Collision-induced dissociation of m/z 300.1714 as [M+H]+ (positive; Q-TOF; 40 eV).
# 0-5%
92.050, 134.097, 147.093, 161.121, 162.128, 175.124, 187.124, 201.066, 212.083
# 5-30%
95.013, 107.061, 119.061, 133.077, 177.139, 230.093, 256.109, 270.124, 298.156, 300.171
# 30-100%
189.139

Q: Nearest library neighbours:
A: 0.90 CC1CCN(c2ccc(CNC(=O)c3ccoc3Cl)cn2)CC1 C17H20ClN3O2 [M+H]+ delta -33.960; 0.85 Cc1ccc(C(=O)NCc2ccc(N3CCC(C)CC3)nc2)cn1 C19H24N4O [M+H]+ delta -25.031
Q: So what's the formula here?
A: C17H21N3O2
Q: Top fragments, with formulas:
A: 270.124 C15H16N3O2+; 256.109 C14H14N3O2+; 230.093 C12H12N3O2+; 189.139 C12H17N2+; 177.139 C11H17N2+; 119.061 C7H7N2+; 107.061 C6H7N2+; 95.013 C5H3O2+
Q: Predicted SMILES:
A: CC1CCN(c2ccc(CNC(=O)c3ccoc3)cn2)CC1
